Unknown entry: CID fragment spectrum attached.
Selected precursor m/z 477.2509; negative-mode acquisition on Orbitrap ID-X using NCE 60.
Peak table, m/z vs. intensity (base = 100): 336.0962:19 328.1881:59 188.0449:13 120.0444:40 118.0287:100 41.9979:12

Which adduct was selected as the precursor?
[M-H]-
Which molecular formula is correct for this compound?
C27H34N4O4
Structure, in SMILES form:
CCC1CCCCN1CCCNC(=O)c1ccc2c(=O)n(Cc3ccc(OC)cc3)c(=O)[nH]c2c1
Compound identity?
N-(3-(2-ethylpiperidin-1-yl)propyl)-3-(4-methoxybenzyl)-2,4-dioxo-1,2,3,4-tetrahydroquinazoline-7-carboxamide
